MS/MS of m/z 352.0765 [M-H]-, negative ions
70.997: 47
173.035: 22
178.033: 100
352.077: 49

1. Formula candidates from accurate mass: C18H15N3O3S (+1.0 ppm), C13H21FNO5PS (-6.9 ppm), C9H22F2N3O3PS2 (+8.4 ppm); 104 CHNOPSFCl formulas within 10 ppm
2. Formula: C18H15N3O3S
3. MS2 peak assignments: 178.033 C9H8NOS-, 173.035 C9H5N2O2-
4. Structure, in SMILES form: Cc1ccc(-c2nc(C)c(C(=O)Nc3ccc4oc(C)nc4c3)s2)o1
5. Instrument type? Bruker timsTOF Pro 2
6. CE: 20/40/60 eV combined
7. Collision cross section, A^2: 193.4
